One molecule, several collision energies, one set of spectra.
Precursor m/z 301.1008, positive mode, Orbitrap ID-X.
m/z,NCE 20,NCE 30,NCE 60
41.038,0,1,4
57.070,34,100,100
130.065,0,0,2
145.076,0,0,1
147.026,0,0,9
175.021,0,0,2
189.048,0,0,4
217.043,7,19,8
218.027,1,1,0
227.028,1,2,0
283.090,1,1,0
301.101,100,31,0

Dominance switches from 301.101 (C16H17N2O2S+) to 57.070 (C4H9+) across the collision energy range.
1. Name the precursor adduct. [M+H]+
2. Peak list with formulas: 217.043 C11H9N2OS+, 57.070 C4H9+
3. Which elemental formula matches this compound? C16H16N2O2S
4. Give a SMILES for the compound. CC(C)(C)C(=O)Nc1nc(-c2cc3ccccc3o2)cs1
